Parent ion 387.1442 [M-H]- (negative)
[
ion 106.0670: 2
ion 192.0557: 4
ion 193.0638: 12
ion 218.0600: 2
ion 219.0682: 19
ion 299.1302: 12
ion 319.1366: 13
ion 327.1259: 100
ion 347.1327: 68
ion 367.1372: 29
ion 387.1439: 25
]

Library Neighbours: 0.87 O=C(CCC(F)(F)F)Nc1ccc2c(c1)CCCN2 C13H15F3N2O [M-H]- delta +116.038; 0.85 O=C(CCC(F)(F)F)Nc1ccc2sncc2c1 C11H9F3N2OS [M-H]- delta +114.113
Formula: C20H19F3N4O
Precursor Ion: C20H18F3N4O-
Groups: amide; benzene ring; imidazole; pyrimidine; trifluoromethyl
Smiles: O=C(Nc1ccc(-c2cn3cccnc3n2)cc1)C1CCCCC1C(F)(F)F
Instrument: Bruker timsTOF Pro 2
Collision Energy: 20/40/60 eV combined
Ccs: 198.1
